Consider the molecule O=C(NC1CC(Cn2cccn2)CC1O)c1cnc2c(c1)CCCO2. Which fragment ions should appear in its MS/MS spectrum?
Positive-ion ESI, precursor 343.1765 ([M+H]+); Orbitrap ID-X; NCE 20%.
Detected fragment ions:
Ion m/z: 343.1760; 325.1656; 275.1392; 257.1284; 180.0656; 179.0815; 165.1023; 164.1183; 162.0549; 147.0915; 79.0541; 69.0446
Intensity: 52; 77; 6; 3; 2; 12; 2; 3; 100; 53; 8; 27
assignment: C18H23N4O3+; C18H21N4O2+; C15H19N2O3+; C15H17N2O2+; -; C9H11N2O2+; C9H13N2O+; C9H14N3+; C9H8NO2+; C9H11N2+; C6H7+; C3H5N2+
